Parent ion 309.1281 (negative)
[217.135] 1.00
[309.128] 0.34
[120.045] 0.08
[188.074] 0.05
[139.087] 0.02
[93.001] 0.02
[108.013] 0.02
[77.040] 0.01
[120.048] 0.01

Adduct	[M-H]-
Formula	C15H22N2O3S
Fragments	217.135 C13H17N2O-; 188.074 C8H14NO2S-; 120.045 C7H6NO-
Rdbe	6
Groups	amide; sulfonamide; benzene ring; piperidine
Smiles	CCS(=O)(=O)N1CCCCC1CNC(=O)c1ccccc1
Instrument	Bruker timsTOF Pro 2
Collision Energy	20/40/60 eV combined
Ccs	170.3
